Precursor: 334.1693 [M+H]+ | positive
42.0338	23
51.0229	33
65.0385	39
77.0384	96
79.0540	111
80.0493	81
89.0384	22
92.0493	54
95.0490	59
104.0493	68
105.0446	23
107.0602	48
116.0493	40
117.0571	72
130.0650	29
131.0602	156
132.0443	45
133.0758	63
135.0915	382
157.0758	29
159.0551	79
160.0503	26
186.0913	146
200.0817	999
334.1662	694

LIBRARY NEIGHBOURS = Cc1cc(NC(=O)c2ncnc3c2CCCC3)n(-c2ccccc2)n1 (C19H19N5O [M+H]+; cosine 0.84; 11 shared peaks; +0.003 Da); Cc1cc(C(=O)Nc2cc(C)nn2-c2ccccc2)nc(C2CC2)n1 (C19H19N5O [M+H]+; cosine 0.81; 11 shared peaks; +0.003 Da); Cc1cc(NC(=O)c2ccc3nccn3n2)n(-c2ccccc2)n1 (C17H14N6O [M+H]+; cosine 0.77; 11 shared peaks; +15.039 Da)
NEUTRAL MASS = 333.1623
FORMULA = C16H23N5OS
FRAGMENTS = 104.0493 C7H6N+; 95.0490 C6H7O+; 80.0493 C5H6N+; 79.0540 C6H7+; 77.0384 C6H5+
DIAGNOSTIC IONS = 77.0384 = phenyl
SMILES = Cc1ccc(CNn2cnnc2SCC(=O)NC(C)(C)C)cc1
INSTRUMENT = Orbitrap ID-X, MSn scans merged into one pseudo-MS2
COLLISION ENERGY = merged NCE 20/40/45/60
